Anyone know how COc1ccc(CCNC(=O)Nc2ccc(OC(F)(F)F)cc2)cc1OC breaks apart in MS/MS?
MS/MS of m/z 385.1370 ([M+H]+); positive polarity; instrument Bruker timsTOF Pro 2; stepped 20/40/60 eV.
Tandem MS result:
big peaks: [165.0918]
mid-size peaks: [105.0701 [C8H9+]	121.0651 [C8H9O+]	133.0647 [C9H9O+]	134.0729 [C9H10O+]	135.0445 [C8H7O2+]	150.0682	178.0483 [C7H7F3NO+]	182.1185	208.0976	385.1374 [C18H20F3N2O4+]]
small peaks: [79.0543 [C6H7+]	103.0542 [C8H7+]	107.0496 [C7H7O+]	119.0495 [C8H7O+]	138.0682]
CCS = 188.0
